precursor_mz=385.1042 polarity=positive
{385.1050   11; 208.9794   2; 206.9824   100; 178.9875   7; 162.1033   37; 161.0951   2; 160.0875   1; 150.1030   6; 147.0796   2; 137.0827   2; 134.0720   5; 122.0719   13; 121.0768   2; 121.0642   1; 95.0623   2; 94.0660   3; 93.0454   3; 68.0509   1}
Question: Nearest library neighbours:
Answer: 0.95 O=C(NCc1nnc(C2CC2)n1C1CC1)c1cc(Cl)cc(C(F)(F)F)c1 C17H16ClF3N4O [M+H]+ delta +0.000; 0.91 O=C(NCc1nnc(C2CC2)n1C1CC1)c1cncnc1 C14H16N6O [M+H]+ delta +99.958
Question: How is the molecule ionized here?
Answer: [M+H]+
Question: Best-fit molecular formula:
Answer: C17H16ClF3N4O
Question: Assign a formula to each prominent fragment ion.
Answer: 206.9824 C8H3ClF3O+; 178.9875 C7H3ClF3+; 150.1030 C8H12N3+
Question: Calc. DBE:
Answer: 10
Question: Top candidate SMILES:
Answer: O=C(NCc1nnc(C2CC2)n1C1CC1)c1ccc(Cl)c(C(F)(F)F)c1
Question: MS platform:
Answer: Bruker timsTOF Pro 2
Question: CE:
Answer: 40 eV
Question: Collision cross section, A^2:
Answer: 191.0
